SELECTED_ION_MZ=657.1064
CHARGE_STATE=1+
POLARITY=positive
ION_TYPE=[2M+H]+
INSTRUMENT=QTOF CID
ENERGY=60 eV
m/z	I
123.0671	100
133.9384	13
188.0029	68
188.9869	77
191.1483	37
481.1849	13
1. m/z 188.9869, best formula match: C8H7Cl2O+
2. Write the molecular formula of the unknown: C13H14Cl2N4O2
3. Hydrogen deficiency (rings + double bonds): 8
4. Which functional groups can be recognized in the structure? amide; alcohol; benzene ring; aryl chloride
5. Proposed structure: N(C(=O)Cc1nc(C)n[nH]1)C(CO)c1c(Cl)cccc1Cl
